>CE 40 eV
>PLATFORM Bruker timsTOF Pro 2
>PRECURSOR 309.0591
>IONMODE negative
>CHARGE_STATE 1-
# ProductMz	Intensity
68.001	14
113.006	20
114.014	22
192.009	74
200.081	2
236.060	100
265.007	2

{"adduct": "[M-H]-", "formula": "C13H15ClN4OS", "smiles": "Cc1nnc(NC(=O)C(c2ccc(Cl)cc2)N(C)C)s1"}
